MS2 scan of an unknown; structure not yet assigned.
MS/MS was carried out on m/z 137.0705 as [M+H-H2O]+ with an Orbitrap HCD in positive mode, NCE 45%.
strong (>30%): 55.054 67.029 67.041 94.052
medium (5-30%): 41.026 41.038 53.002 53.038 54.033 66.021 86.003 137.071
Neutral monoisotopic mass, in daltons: 154.0742
Elemental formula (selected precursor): C7H9N2O+
Which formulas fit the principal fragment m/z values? 94.052 C5H6N2+, 67.029 C3H3N2+, 66.021 C3H2N2+, 41.038 C3H5+
What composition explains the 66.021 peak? C3H2N2+
What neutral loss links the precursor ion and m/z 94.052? C2H3O
Identify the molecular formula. C7H10N2O2
Count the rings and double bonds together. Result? 4
Key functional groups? carboxylic acid; pyrazole
Translate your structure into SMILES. CC(C)c1cc(C(=O)O)n[nH]1
